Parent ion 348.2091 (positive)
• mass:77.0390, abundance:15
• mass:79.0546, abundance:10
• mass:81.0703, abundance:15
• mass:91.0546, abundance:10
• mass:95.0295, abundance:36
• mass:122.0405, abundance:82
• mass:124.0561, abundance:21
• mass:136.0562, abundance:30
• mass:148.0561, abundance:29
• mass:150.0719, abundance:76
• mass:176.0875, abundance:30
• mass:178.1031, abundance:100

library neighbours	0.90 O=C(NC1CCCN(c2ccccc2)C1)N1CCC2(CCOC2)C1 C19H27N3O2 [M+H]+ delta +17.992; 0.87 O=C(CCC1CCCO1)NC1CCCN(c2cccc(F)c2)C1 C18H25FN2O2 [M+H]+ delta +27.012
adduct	[M+H]+
neutral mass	347.2009
candidate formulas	C9H27F2N9OS (-2.6 ppm), C19H26FN3O2 (+2.6 ppm), C14H24F3N7 (-7.8 ppm), C14H29N5O3S (+7.8 ppm); 28 CHNOPSFCl formulas within 10 ppm
formula	C19H26FN3O2
precursor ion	C19H27FN3O2+
fragments	178.1031 C11H13FN+, 150.0719 C9H9FN+, 122.0405 C7H5FN+
name	N-[1-(3-fluorophenyl)piperidin-3-yl]-2-oxa-7-azaspiro[4.4]nonane-7-carboxamide
smiles	O=C(NC1CCCN(c2cccc(F)c2)C1)N1CCC2(CCOC2)C1
instrument	Bruker timsTOF Pro 2
collision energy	60 eV
ccs	187.3
